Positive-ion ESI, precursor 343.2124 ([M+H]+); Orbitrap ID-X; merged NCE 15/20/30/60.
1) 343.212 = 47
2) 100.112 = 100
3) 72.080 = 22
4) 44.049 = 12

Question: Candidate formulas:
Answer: C19H26N4O2 (-1.3 ppm), C10H28FN8O2P (-1.6 ppm), C11H28ClFN8O (-2.2 ppm), C12H26N10S (-3.3 ppm), C12H31FN6S2 (+4.6 ppm); 18 CHNOPSFCl formulas within 5 ppm
Question: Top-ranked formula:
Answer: C19H26N4O2
Question: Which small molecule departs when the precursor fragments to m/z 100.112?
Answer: C13H13N3O2
Question: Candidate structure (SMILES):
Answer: CCOC(=O)c1c(C)nc2n(CCN(CC)CC)c3ccccc3n12
